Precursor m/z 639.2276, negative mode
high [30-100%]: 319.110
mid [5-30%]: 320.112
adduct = [2M-H]-
formula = C16H17FN2O4
fragments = 319.110 C16H16FN2O4-
instrument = Bruker timsTOF Pro 2
collision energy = 20 eV
ccs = 239.1
